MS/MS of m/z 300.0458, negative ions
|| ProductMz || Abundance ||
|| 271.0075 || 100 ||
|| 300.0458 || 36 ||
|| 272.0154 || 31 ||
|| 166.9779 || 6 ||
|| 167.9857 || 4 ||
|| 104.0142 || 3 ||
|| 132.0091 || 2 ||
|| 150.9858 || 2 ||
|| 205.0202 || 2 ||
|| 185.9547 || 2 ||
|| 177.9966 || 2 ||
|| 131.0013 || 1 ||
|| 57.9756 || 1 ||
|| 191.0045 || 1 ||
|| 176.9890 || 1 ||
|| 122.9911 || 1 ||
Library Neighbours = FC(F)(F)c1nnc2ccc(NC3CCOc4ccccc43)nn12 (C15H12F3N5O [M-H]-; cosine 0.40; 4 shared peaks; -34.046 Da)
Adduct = [M-H]-
Candidate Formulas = C8H17Cl2N5OS (0.0 ppm), C13H16ClNO3S (-2.9 ppm), C10H10F2N5O2P (-3.1 ppm); 23 CHNOPSFCl formulas within 5 ppm
Formula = C13H16ClNO3S
Smiles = CCOc1cc(C(=S)N2CCOCC2)cc(Cl)c1O
Instrument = Orbitrap ID-X, MSn scans merged into one pseudo-MS2
Collision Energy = NCE 20/40/45/60 merged
